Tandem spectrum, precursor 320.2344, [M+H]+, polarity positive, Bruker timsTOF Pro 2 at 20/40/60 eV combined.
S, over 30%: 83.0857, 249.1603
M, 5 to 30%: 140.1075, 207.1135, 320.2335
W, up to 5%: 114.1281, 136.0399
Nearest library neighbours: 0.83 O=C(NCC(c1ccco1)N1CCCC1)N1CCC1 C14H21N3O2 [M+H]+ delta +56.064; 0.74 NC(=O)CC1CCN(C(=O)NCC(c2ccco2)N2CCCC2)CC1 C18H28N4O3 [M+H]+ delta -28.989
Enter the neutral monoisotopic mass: 319.2260
Possible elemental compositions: C17H34ClNO2 (-2.1 ppm), C18H29N3O2 (+3.6 ppm), C13H30ClN7 (+6.3 ppm), C11H26FN9O (+8.4 ppm); 10 CHNOPSFCl formulas within 10 ppm
Formula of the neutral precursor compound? C18H29N3O2
Write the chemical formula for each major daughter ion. 249.1603 C14H21N2O2+; 140.1075 C8H14NO+; 83.0857 C6H11+
Parent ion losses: C4H9N (pyrrolidine) to 249.1603
In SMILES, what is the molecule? CN(CC1CCCC1)C(=O)NCC(c1ccco1)N1CCCC1
